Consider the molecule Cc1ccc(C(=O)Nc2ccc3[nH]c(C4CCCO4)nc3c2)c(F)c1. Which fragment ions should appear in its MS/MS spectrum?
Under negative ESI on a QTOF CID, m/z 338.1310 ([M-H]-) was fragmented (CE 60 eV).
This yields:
{"mz": [89.040, 132.046, 144.057, 160.053, 171.081, 172.049, 182.075, 198.065, 198.070, 219.080, 219.085, 247.072, 260.123, 261.092, 261.105, 262.103, 274.096, 288.112, 288.121, 288.124], "abundance": [0.40, 0.16, 0.65, 0.20, 1.00, 0.29, 0.24, 0.86, 0.17, 0.54, 0.43, 0.48, 0.20, 0.89, 0.16, 0.26, 0.15, 0.50, 0.25, 0.16], "annotation": ["C7H5-", "", "", "", "", "", "", "", "", "", "", "", "", "", "", "", "", "", "", ""]}
Collision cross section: 184.1
